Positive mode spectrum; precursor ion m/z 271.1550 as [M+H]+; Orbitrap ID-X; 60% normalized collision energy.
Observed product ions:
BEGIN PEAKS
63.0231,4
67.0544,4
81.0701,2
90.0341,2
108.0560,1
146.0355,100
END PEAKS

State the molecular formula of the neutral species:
C15H18N4O
Proposed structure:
O=C(c1cnn2ncccc12)N1CCC2(CCC2)CC1
